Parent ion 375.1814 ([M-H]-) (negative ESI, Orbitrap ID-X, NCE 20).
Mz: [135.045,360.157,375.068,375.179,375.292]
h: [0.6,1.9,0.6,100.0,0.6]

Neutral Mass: 376.1886
Candidate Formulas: C12H30FN4O6P (-0.1 ppm), C21H28O6 (+0.2 ppm), C14H25FN6O5 (+4.3 ppm); 36 CHNOPSFCl formulas within 5 ppm
Formula: C21H28O6
Rdbe: 8
Class: Diarylheptanoids / Linear diarylheptanoids
Np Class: Shikimates and Phenylpropanoids; Diarylheptanoids
Smiles: COc1cc(CCC(O)CC(O)CCc2ccc(O)c(OC)c2)ccc1O
Name: 1,7-bis(4-hydroxy-3-methoxyphenyl)heptane-3,5-diol
